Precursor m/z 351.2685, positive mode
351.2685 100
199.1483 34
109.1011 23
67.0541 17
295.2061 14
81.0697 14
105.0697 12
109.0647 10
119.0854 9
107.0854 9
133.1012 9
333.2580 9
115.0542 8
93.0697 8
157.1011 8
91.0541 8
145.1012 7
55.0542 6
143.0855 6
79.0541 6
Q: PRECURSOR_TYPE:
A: [M+H-H2O]+
Q: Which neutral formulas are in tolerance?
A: C25H36O2 (+0.7 ppm), C18H36N6S (-1.2 ppm), C20H39F3S (-1.8 ppm), C20H36F4O (+4.2 ppm); 11 CHNOPSFCl formulas within 5 ppm
Q: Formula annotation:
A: C25H36O2
Q: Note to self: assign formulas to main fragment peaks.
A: 199.1483 C15H19+; 109.1011 C8H13+; 67.0541 C5H7+
Q: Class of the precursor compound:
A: Sesterterpenoids
Q: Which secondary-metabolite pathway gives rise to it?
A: Terpenoids; Sesterterpenoids; Ophiobolane sesterterpenoids
Q: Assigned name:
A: (6a)-21,21-O-dihydroophiobolin G
Q: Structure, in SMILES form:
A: CC(C)=CC=CC(C)C1CCC2(C)CC3C(C)=CC(=O)C3C(CO)=CCC12
Q: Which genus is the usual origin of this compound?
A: Aspergillus
Q: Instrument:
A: Orbitrap ID-X, MSn scans merged into one pseudo-MS2
Q: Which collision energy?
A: stepped or merged NCE 20/30/40/60
